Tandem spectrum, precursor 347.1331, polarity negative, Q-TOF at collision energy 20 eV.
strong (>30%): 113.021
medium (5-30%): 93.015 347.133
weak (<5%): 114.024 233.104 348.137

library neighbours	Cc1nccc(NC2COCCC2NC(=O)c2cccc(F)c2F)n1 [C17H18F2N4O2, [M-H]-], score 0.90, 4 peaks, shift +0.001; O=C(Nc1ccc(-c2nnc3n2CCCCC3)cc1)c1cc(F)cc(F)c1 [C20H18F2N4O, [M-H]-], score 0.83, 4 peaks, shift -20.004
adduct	[M-H]-
formula	C17H18F2N4O2
fragments	233.104 C11H13N4O2-; 113.021 C6H3F2-; 93.015 C6H2F-
smiles	C1(=O)CCC(NC(=O)c2c(F)cccc2F)C(c2ccnn2C)N1C
